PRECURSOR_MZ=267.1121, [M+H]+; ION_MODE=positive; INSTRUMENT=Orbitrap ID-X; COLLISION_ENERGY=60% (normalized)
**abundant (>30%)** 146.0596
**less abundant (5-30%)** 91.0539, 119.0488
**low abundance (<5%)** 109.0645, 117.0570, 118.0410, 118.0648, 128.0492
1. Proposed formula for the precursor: C16H15N2O2+
2. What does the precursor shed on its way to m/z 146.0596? C7H7NO
3. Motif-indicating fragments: 91.0539 = benzyl/tropylium
4. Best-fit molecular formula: C16H14N2O2
5. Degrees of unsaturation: 11
6. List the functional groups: amide; lactam; benzene ring
7. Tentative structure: O=C(CN1Cc2ccccc2C1=O)Nc1ccccc1
